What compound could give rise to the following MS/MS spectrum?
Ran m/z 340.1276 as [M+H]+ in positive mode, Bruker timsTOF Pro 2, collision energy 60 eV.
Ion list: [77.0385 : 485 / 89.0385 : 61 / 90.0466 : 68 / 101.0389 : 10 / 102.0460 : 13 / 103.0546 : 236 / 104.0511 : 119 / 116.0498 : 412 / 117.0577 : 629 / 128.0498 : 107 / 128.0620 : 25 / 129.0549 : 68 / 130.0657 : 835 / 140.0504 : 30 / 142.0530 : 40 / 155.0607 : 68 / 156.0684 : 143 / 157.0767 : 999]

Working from [M+H]+: M = 340.1276 - 1.0073 = 339.1203 Da.
64 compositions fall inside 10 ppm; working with C16H16F3N3O2 (+2.5 ppm; RDBE 9).
What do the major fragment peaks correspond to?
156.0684 C10H8N2+, loss of C6H9F3NO2
155.0607 C10H7N2+, loss of C6H10F3NO2
142.0530 C9H6N2+, loss of C7H11F3NO2
128.0498 C9H6N+, loss of C7H11F3N2O2
77.0385 C6H5+, loss of C10H12F3N3O2; phenyl
Bond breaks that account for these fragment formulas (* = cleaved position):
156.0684 *Cc1ccn(-c2ccccc2)n1
155.0607 *Cc1ccn(-c2ccccc2)n1
142.0530 *c1ccn(-c2ccccc2)n1
77.0385 *c1ccccc1
The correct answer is (3S,4S)-1-[(1-phenyl-1H-pyrazol-3-yl)methyl]-4-(trifluoromethyl)pyrrolidine-3-carboxylic acid, C16H16F3N3O2, SMILES O=C(O)C1CN(Cc2ccn(-c3ccccc3)n2)CC1C(F)(F)F.
